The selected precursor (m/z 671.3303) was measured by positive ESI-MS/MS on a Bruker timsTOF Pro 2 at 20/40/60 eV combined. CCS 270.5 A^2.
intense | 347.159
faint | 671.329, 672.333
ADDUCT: [2M+Na]+
NEUTRAL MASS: 324.1699
FORMULA: C17H20N6O
FRAGMENTS: 347.159 C17H20N6NaO+
